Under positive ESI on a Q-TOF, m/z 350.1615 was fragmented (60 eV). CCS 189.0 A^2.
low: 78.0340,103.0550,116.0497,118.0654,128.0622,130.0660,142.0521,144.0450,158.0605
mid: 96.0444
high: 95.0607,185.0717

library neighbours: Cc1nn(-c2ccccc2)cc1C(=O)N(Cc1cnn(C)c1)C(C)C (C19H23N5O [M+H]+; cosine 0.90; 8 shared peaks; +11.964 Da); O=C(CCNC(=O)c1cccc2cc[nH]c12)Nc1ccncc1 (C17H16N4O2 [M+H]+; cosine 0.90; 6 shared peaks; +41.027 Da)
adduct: [M+H]+
neutral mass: 349.1539
formula: C19H19N5O2
fragments: 185.0717 C11H9N2O+; 95.0607 C5H7N2+; 78.0340 C5H4N+
smiles: Cn1ncc(C(=O)NCCC(=O)Nc2ccncc2)c1-c1ccccc1
name: 3-[(1-methyl-5-phenyl-1H-pyrazol-4-yl)formamido]-N-(pyridin-4-yl)propanamide
